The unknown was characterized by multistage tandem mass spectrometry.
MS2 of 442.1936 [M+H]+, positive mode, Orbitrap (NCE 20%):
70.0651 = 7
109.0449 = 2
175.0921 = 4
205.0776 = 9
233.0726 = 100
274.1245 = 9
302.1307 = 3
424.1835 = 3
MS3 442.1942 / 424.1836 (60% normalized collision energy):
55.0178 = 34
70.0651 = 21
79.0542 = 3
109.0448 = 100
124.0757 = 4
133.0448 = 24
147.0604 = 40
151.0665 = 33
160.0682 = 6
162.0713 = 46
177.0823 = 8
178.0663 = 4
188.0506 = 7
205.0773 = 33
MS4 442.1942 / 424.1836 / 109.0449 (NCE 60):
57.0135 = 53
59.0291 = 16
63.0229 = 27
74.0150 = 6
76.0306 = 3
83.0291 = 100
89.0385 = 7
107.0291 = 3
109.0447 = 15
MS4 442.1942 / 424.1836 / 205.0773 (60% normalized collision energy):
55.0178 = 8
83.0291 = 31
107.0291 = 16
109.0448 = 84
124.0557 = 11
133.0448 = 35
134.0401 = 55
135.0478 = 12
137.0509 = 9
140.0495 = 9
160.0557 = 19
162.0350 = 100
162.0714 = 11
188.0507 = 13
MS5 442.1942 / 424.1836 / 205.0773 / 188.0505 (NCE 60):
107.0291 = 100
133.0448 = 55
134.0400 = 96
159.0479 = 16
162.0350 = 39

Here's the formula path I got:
C24H26F2N3O3+, minus H2O gives C24H24F2N3O2+, minus C17H18FN3O2 gives C7H6F+
C24H26F2N3O3+, minus H2O gives C24H24F2N3O2+, minus C13H14FNO gives C11H10FN2O+, minus H3N gives C11H7FNO+
So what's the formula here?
C24H25F2N3O3
Which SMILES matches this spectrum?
Cc1cc(-c2noc(CCC(=O)N3CCCC3CC(O)c3ccc(F)cc3)n2)ccc1F
